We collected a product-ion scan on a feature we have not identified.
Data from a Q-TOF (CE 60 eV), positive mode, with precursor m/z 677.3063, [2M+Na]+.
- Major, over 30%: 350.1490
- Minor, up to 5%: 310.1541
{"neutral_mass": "327.1583", "precursor_ion": "C36H42N6NaO6+", "formula": "C18H21N3O3", "rdbe": "10", "groups": "amide; methoxy; benzene ring; pyridine; pyrrolidine", "smiles": "CNC(=O)C1(COC)CCCN1C(=O)c1ccc2ccccc2n1"}
